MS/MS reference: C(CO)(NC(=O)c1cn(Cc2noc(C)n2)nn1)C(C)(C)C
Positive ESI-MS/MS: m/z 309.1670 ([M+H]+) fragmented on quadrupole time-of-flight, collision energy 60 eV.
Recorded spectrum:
abundant, over 30%: 97.040 [C4H5N2O+] | less abundant, 5 to 30%: 70.066 [C4H8N+] / 83.061 / 83.086 [C6H11+] / 84.056 [C3H6N3+] / 85.089 [C5H11N+] / 94.040 [C4H4N3+] / 95.024 [C4H3N2O+] / 95.048 [C6H7O+] / 96.056 / 100.112 [C6H14N+] / 109.040 / 111.068 [C4H7N4+] / 124.052 / 137.084 / 139.062 [C5H7N4O+]
